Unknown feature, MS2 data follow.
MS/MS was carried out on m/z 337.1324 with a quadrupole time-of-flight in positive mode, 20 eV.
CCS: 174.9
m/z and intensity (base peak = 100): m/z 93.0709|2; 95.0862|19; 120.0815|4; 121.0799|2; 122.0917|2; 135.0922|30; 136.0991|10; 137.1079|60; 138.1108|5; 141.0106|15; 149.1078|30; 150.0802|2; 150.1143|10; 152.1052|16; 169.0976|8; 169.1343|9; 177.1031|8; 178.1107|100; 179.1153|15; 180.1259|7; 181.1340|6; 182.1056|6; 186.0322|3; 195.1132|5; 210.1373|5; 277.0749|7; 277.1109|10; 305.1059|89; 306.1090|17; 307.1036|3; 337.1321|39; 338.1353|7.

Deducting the [M+H]+ adduct from the precursor gives 337.1324 - 1.0073 = 336.1251 Da.
Within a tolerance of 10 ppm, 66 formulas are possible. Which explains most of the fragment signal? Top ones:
C9H21N8O2PS +1.6 ppm, 78%
C12H18F2N4O5 +1.8 ppm, 79%
C17H21ClN2O3 +3.1 ppm, 79%
C16H21N2O4P +3.7 ppm, 81%
C15H17FN4O4 +5.2 ppm, 79%
Both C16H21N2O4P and C17H21ClN2O3 rationalize the MS/MS pattern to the same extent, and the correct formula is C17H21ClN2O3 (+3.1 ppm, RDBE 8).
Major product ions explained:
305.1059 C16H18ClN2O2+, loss of methanol (CH4O)
178.1107 C10H14N2O+, loss of C7H8ClO2
149.1078 C9H13N2+, loss of C8H9ClO3
141.0106 C7H6ClO+, loss of C10H16N2O2
137.1079 C8H13N2+, loss of C9H9ClO3
135.0922 C8H11N2+, loss of C9H11ClO3
95.0862 C7H11+, loss of C10H11ClN2O3
Match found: C17H21ClN2O3 / COCCC1(c2noc(COc3ccccc3Cl)n2)CCCC1
